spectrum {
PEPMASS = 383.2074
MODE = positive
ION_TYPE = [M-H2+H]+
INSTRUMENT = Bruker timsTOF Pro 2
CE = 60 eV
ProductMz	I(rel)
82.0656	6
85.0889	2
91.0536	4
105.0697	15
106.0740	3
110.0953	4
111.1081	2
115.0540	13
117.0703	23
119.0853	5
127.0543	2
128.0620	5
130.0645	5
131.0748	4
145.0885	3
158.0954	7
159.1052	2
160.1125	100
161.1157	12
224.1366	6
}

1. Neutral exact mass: 384.2161
2. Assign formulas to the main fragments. 160.1125 C11H14N+; 117.0703 C9H9+; 105.0697 C8H9+
3. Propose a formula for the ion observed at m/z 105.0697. C8H9+
4. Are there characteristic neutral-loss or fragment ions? 91.0536 = benzyl/tropylium
5. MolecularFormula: C21H28N4O3
6. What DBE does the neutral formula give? 10
7. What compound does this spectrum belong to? 5-methyl-5-{1-[2-(1,2,3,4-tetrahydroisoquinolin-2-yl)propanoyl]piperidin-4-yl}imidazolidine-2,4-dione
8. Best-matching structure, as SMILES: CC(C(=O)N1CCC(C2(C)NC(=O)NC2=O)CC1)N1CCc2ccccc2C1
